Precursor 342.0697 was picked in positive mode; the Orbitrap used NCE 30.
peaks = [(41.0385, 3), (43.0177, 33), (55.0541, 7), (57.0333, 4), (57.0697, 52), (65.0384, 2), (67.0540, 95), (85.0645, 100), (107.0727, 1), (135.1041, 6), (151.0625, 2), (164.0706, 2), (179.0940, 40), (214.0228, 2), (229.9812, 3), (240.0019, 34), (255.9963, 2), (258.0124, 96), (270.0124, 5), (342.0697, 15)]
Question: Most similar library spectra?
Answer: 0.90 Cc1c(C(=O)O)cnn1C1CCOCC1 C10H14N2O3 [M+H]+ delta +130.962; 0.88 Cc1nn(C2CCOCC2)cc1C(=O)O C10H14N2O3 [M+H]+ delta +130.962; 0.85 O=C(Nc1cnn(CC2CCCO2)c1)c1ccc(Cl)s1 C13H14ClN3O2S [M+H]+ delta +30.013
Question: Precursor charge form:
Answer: [M+H]+
Question: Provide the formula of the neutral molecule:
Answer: C15H20BrNO3
Question: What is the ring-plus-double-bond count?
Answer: 6
Question: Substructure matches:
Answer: carboxylic acid, aniline nitrogen, benzene ring, aryl bromide
Question: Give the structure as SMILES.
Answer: CCN(c1cc(Br)cc(C(=O)O)c1C)C1CCOCC1
